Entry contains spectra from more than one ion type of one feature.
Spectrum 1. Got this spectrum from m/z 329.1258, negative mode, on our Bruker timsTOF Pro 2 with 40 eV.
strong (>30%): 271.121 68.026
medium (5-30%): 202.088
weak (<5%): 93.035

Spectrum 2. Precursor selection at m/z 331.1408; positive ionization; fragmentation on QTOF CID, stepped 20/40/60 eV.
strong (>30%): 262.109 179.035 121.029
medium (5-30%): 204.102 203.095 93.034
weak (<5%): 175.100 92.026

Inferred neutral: 330.1331 from 329.1258 as [M-H]-, 330.1335 from 331.1408 as [M+H]+
MolecularFormula: C16H18N4O4
Note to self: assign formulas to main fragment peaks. from the [M+H]+ precursor, 262.109 C14H16NO4+; 204.102 C12H14NO2+; 203.095 C10H11N4O+; 121.029 C7H5O2+; 93.034 C6H5O+
Annotated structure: O=C(O)COc1ccc(C(=O)N2CCCC2Cn2cncn2)cc1
What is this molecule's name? 2-(4-{2-[(1H-1,2,4-triazol-1-yl)methyl]pyrrolidine-1-carbonyl}phenoxy)acetic acid
